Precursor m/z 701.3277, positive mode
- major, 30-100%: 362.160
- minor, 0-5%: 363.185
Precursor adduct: [2M+Na]+. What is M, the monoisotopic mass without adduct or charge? 339.1695. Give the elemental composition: C18H21N5O2. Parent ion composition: C36H42N10NaO4+. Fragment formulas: 362.160 C18H21N5NaO2+. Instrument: Bruker timsTOF Pro 2. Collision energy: stepped 20/40/60 eV. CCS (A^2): 256.4.
